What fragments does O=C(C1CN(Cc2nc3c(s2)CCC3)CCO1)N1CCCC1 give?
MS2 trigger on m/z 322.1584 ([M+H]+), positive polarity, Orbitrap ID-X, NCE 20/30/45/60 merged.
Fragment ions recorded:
97.011  94, 124.021  112, 138.037  1000, 152.016  440, 185.128  376, 197.129  121, 235.090  145, 322.158  985.
